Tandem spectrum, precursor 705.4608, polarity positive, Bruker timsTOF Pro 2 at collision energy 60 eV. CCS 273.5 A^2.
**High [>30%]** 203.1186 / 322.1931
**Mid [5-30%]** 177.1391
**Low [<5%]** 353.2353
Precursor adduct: [2M+H]+. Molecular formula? C21H28N4O. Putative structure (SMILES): C1CN(c2ccc(C(=O)NCc3ccc(CNC)cc3)cn2)CCC1C.
